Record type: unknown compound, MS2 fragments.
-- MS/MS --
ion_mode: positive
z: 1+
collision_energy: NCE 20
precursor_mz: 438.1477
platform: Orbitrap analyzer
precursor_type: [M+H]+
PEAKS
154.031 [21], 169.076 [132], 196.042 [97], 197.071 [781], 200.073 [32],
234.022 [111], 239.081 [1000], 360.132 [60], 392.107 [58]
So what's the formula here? C23H23N3O4S
Please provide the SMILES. CCOC(=O)c1c(NC(=O)CC2Nc3cccc4cccc(c34)NC2=O)sc(C)c1C
